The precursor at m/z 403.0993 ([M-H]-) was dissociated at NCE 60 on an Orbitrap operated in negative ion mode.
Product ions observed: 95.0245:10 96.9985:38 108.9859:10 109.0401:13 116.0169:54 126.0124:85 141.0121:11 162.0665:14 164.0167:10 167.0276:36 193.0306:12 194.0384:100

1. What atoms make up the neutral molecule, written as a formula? C19H21ClN4O2S
2. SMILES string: O=C(CCCSc1ccc(NC(=O)C2CC2)nn1)NCc1ccccc1Cl
